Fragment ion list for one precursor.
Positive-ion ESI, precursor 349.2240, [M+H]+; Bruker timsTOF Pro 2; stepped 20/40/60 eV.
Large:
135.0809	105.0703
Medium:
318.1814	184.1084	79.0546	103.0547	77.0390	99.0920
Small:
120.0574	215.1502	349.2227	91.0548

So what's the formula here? C18H28N4O3. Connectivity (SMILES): N(C)C(=O)NC(=O)CCN1CCN(C(C)c2ccccc2OC)CC1.
